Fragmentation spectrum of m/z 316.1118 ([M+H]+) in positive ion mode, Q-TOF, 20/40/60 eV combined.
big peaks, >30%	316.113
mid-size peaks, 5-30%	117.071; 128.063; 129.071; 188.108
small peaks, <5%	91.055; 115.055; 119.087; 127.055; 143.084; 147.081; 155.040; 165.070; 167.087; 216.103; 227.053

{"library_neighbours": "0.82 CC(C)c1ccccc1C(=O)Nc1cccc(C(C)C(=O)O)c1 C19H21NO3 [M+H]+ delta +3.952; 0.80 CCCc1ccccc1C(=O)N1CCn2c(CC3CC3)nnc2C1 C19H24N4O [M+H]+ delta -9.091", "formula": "C16H17N3O2S", "diagnostic_ions": "91.055 = benzyl/tropylium", "smiles": "Cc1nnsc1C(=O)N1CCOC2(CCc3ccccc32)C1"}
